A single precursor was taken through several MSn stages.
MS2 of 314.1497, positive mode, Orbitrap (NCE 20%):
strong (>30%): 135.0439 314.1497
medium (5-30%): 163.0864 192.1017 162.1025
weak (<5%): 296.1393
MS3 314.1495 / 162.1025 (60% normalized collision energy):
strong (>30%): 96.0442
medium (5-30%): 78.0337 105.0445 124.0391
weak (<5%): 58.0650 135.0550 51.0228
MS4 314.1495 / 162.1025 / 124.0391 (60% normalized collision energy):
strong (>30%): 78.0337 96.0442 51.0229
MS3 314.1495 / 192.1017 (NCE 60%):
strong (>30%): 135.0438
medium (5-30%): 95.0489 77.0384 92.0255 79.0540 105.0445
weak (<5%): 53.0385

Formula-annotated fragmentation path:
C17H20N3O3+, minus C8H8O3 gives C9H12N3+
C17H20N3O3+, minus C6H6N2O gives C11H14NO2+
Give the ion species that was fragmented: [M+H]+. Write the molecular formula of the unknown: C17H19N3O3. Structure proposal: n1ccccc1C(=O)NCCCNC(=O)c1ccccc1OC.
